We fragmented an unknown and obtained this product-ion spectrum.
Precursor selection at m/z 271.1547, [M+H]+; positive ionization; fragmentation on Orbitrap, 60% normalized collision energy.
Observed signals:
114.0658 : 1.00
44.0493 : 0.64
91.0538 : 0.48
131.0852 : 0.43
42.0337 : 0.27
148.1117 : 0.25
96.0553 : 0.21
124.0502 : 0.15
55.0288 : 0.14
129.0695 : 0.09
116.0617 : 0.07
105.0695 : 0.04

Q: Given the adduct [M+H]+, what is the neutral mass? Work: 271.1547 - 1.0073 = 270.1474 Da.
Within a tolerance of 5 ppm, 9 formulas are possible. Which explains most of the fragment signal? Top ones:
C15H18N4O -2.4 ppm, 100%
C8H15FN10 +3.3 ppm, 70%
C7H20ClFN8 -3.4 ppm, 43%
m/z 124.0502 cannot arise from C8H15FN10, but from C15H18N4O it is readily C5H6N3O+.
The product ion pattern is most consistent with C15H18N4O (mass error -2.4 ppm, RDBE 9).
Interpretation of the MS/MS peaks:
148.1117 C10H14N+, loss of C5H5N3O
131.0852 C10H11+, loss of C5H8N4O
124.0502 C5H6N3O+, loss of C10H13N
96.0553 C4H6N3+, loss of C11H13NO
91.0538 C7H7+, loss of C8H12N4O; benzyl/tropylium
44.0493 C2H6N+, loss of C13H13N3O
42.0337 C2H4N+, loss of C13H15N3O
Q: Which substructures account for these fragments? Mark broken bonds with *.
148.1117 *N1Cc2ccccc2CC1C
131.0852 *Cc1ccccc1CC(*)C
124.0502 *C(=O)Cc1n[nH]c(C)n1
96.0553 *Cc1n[nH]c(C)n1
Annotation: Cc1nc(CC(=O)N2Cc3ccccc3CC2C)n[nH]1, C15H18N4O
Stereochemical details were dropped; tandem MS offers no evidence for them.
